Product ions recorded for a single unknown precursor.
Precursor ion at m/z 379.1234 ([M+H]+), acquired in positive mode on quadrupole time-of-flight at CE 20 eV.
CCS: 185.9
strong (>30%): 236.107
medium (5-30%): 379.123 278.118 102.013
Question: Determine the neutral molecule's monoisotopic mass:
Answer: 378.1150
Question: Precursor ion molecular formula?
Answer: C20H19N4O2S+
Question: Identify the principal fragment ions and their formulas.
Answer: 278.118 C18H16NO2+; 236.107 C16H14NO+; 102.013 C2H4N3S+
Question: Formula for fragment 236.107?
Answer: C16H14NO+
Question: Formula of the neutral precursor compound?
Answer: C20H18N4O2S
Question: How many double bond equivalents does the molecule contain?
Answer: 14
Question: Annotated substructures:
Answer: amide; methoxy; benzene ring; indole
Question: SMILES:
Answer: c1(OC)ccc(-c2[nH]c3ccccc3c2CCC(=O)Nc2nncs2)cc1
